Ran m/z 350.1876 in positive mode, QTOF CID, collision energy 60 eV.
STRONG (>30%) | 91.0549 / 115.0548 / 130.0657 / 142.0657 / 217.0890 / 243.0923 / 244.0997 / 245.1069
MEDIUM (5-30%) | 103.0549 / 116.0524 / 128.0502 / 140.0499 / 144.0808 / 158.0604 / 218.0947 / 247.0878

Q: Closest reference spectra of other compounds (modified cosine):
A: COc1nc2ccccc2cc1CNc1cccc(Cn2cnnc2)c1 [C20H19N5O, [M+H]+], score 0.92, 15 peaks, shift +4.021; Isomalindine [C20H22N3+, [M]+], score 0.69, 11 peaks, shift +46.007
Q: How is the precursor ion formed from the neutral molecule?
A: [M+H]+
Q: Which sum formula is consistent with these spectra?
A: C21H23N3O2
Q: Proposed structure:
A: COc1nc2ccccc2cc1CNc1cccc(CN(C)C(C)=O)c1
Q: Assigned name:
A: N-[(3-{[(2-methoxyquinolin-3-yl)methyl]amino}phenyl)methyl]-N-methylacetamide
